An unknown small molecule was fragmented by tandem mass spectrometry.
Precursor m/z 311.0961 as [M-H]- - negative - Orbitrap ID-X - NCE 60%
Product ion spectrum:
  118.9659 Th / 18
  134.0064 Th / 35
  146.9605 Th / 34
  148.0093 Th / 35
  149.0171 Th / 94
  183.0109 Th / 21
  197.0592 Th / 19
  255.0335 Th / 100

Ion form [M-H]-; neutral M computed as 311.0961 + 1.0073 = 312.1034.
Formula: C16H16N4OS, -3.5 ppm, RDBE 11 (one of 25 candidates at 5 ppm).
What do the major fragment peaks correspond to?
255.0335 C12H7N4OS-, loss of C4H8
134.0064 C7H4NS-, loss of C9H11N3O
Each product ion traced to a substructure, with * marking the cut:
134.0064 *c1nc2ccccc2s1
Matched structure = (4Z)-2-(1,3-benzothiazol-2-yl)-4-[1-(cyclopropylamino)ethylidene]-5-methyl-2,4-dihydro-3H-pyrazol-3-one, C16H16N4OS, CC(=NC1CC1)c1c(C)[nH]n(-c2nc3ccccc3s2)c1=O
